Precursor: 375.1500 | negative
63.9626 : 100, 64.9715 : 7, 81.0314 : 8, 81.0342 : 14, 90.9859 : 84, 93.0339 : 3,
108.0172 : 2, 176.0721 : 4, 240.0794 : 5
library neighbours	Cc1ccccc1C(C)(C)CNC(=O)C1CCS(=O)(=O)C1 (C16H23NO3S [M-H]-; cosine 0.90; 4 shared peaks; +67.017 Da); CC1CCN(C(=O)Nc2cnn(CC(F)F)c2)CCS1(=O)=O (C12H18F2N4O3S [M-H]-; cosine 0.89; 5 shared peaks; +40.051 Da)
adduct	[M-H]-
neutral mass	376.1569
formula	C18H24N4O3S
smiles	CC1(C)CCN(C(=O)Nc2cnn(Cc3ccccc3)c2)CCS1(=O)=O
instrument	Bruker timsTOF Pro 2
collision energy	60 eV
ccs	196.2
